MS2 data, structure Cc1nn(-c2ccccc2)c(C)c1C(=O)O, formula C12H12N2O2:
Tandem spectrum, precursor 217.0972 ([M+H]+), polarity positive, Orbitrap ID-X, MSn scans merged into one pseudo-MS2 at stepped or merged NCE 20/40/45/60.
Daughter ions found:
++, 5-30%: 51.0229 64.0307 65.0385 77.0385 [C6H5+] 92.0494 95.0491 105.0698 131.0603 131.0730 157.0760 [C10H9N2+]
+++, 30-100%: 63.0228 89.0385 90.0464 117.0573 130.0651 132.0807 133.0760 158.0837 [C10H10N2+] 173.1073 [C11H13N2+] 217.0971 [C12H13N2O2+]
